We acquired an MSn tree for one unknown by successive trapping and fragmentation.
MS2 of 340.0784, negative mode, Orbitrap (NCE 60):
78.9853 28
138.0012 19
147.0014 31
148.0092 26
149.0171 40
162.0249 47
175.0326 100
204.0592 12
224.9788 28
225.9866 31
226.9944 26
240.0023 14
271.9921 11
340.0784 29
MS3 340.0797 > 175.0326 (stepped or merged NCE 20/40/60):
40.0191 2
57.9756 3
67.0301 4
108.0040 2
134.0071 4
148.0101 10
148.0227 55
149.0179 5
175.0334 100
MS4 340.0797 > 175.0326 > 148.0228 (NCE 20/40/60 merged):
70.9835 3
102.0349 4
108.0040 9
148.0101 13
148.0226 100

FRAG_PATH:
C14H18N3O3S2- -(C5H11NO3S)-> C9H7N2S- -(CHN)-> C8H6NS-
Adduct: [M-H]-
Formula: C14H19N3O3S2
Smiles: c1ccc(S(C)(=O)=O)c2nc(NCCN3CCOCC3)sc12
